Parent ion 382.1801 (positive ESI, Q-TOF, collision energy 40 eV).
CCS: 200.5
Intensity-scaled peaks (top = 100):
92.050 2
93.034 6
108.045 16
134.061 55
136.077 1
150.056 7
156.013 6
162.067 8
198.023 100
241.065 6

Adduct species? [M+H]+
Which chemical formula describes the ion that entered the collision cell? C18H28N3O4S+
Identify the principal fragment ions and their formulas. 198.023 C8H8NO3S+, 156.013 C6H6NO2S+, 134.061 C8H8NO+, 108.045 C6H6NO+, 93.034 C6H5O+
The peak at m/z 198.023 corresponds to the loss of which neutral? C10H20N2O
Elemental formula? C18H27N3O4S
Equivalents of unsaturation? 7
Substructures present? amide, sulfonamide, benzene ring
2D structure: CC(=O)Nc1ccc(S(=O)(=O)N(C)CC(=O)NC2CCCCCC2)cc1
